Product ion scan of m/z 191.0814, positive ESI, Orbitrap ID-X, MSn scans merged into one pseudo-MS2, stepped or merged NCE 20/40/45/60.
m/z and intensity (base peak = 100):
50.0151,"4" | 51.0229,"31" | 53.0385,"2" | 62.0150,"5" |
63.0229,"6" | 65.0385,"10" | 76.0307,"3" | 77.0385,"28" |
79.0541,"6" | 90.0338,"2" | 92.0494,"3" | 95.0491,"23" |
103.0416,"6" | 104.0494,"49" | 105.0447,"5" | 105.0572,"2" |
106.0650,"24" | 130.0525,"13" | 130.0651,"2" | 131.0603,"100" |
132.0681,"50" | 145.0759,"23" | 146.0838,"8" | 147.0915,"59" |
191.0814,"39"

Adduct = [M+H]+
Formula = C10H10N2O2
Smiles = Cc1nc2cc(C(=O)O)ccc2n1C
